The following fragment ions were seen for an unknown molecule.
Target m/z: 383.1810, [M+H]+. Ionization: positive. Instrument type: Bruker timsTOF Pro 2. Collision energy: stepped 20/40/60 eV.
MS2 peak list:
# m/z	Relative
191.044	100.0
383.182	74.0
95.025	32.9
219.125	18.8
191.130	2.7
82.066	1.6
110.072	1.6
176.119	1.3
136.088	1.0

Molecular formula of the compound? C17H21F3N6O. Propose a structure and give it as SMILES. N1(C(=O)c2cnn(CCC(F)(F)F)c2)CCC(c2nncn2C2CC2)CC1.
